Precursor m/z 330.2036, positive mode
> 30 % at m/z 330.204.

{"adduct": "[M+H]+", "formula": "C16H23N7O", "instrument": "Orbitrap ID-X", "collision_energy": "NCE 15"}
